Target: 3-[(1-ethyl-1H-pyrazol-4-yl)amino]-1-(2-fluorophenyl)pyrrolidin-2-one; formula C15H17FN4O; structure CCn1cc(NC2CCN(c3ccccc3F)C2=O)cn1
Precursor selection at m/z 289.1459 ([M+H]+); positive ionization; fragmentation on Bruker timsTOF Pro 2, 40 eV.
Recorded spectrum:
over 30%:
95.061 [C5H7N2+],111.081,124.056 [C7H7FN+],138.103 [C7H12N3+]
5 to 30%:
69.045 [C3H5N2+],83.048,83.061 [C4H7N2+],84.069,96.056 [C4H6N3+],97.076 [C5H9N2+],107.061 [C6H7N2+],109.076 [C6H9N2+],110.072,122.041 [C7H5FN+],122.072 [C6H8N3+],123.092 [C7H11N2+],150.071 [C9H9FN+],176.051 [C10H7FNO+],178.067 [C10H9FNO+],179.075
